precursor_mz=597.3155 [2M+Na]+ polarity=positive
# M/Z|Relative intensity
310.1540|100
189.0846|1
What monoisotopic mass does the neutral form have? 287.1634
What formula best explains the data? C16H21N3O2
Elemental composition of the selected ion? C32H42N6NaO4+
Instrument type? Bruker timsTOF Pro 2
Collision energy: 20/40/60 eV combined
CCS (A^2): 229.0
